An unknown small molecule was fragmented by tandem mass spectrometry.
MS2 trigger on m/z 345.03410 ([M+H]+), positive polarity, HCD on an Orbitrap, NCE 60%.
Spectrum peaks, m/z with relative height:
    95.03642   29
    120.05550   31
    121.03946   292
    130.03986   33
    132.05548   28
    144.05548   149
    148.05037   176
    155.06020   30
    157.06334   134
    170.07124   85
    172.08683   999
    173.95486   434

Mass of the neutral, [M+H]+ basis: 345.03410 - 1.0073 = 344.0268 Da
Elemental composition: C15H13BrN4O, -1.3 ppm, RDBE 11.
Peak-by-peak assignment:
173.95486 C5H5BrNO+, loss of C10H9N3
172.08683 C10H10N3+, loss of C5H4BrNO
170.07124 C10H8N3+, loss of C5H6BrNO
157.06334 C9H7N3+, loss of C6H7BrNO
144.05548 C8H6N3+, loss of C7H8BrNO
130.03986 C7H4N3+, loss of C8H10BrNO
120.05550 C6H6N3+, loss of C9H8BrNO
Substructure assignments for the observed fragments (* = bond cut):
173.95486 *Oc1ccncc1Br
172.08683 *C1CCN(c2cccc(C#N)n2)C1
170.07124 *C1CCN(c2cccc(C#N)n2)C1
157.06334 *CCN(C*)c1cccc(C#N)n1
This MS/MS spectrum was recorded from N#Cc1cccc(N2CCC(Oc3ccncc3Br)C2)n1, which has the formula C15H13BrN4O.
